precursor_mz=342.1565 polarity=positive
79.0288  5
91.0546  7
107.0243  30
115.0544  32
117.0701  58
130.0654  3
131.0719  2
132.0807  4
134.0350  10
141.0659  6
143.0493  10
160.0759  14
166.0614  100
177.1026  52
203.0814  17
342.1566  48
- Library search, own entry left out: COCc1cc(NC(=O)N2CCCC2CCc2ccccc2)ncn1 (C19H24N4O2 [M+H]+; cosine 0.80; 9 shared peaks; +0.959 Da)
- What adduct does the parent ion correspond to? [M+H]+
- Empirical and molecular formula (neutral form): C17H19N5O3
- Identify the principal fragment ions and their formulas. 177.1026 C10H13N2O+; 166.0614 C7H8N3O2+; 117.0701 C9H9+; 115.0544 C9H7+; 107.0243 C5H3N2O+
- Any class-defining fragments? 91.0546 = benzyl/tropylium
- Unsaturation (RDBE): 11
- Proposed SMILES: COCc1cc(NC(=O)N2CCc3c(cccc3C(N)=O)C2)ncn1
- What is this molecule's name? N2-[6-(methoxymethyl)pyrimidin-4-yl]-1,2,3,4-tetrahydroisoquinoline-2,5-dicarboxamide
- Instrument: Bruker timsTOF Pro 2
- Collision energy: 20/40/60 eV combined
- Collision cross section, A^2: 188.1
